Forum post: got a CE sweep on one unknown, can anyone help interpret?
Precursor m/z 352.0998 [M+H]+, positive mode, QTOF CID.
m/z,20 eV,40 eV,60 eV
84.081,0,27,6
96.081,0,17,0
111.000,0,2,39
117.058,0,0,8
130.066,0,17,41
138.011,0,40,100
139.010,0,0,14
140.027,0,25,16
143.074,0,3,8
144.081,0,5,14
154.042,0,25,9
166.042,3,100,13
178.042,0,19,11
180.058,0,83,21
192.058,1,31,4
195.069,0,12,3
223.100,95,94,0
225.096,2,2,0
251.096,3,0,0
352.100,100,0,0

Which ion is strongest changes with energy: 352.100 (C15H19ClN5OS+) at the low end, 138.011 (C7H5ClN+) at the high end.
fragments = 223.100 C12H16ClN2+; 195.069 C10H12ClN2+; 192.058 C11H11ClN+; 180.058 C10H11ClN+; 178.042 C10H9ClN+; 166.042 C9H9ClN+; 154.042 C8H9ClN+; 144.081 C10H10N+
formula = C15H18ClN5OS
smiles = C1CN(CC(=O)Nc2nncs2)CCCN1c1ccccc1Cl
